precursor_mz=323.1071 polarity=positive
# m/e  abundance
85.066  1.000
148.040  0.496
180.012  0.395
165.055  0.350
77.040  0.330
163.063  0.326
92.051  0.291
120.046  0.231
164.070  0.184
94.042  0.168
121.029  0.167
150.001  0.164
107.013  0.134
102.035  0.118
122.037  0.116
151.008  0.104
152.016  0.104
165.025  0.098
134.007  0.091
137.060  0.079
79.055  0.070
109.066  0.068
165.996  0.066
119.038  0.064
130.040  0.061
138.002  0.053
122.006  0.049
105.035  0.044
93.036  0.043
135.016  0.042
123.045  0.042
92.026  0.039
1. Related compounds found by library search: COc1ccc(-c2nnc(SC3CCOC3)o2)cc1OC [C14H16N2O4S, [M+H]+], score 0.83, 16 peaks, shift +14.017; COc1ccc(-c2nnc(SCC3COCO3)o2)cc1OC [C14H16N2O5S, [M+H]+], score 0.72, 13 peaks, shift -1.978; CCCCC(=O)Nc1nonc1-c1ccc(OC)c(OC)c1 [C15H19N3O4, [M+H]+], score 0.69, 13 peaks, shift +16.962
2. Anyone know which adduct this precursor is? [M+H]+
3. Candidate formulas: C15H18N2O4S (+3.4 ppm), C13H15FN6OS (-4.3 ppm), C7H14F4N6O4 (-4.5 ppm), C12H19F5O2S (-8.6 ppm), C20H18O2S (-9.1 ppm); 72 CHNOPSFCl formulas within 10 ppm
4. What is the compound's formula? C15H18N2O4S
5. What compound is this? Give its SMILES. COc1ccc(-c2nnc(SC3CC(OC)C3)o2)cc1OC
6. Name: 2-(3,4-dimethoxyphenyl)-5-[(3-methoxycyclobutyl)sulfanyl]-1,3,4-oxadiazole
7. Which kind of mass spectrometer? Bruker timsTOF Pro 2
8. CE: 60 eV
9. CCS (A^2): 177.9
